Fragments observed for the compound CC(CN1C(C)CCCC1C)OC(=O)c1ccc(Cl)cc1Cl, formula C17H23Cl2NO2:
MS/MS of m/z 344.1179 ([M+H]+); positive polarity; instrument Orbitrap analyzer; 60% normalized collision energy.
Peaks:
55.0539 13 C4H7+
58.0648 18 C3H8N+
84.0803 3 C5H10N+
86.0960 3 C5H12N+
154.1585 5 C10H20N+
172.9554 100 C7H3Cl2O+
